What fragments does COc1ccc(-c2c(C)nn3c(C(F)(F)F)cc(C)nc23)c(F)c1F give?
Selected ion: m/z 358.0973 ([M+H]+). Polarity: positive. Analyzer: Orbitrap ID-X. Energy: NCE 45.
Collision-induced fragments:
Major | 286.0535 302.0482 317.0721
Moderate | 343.0746 [C15H10F5N3O+] 358.0985 [C16H13F5N3O+]
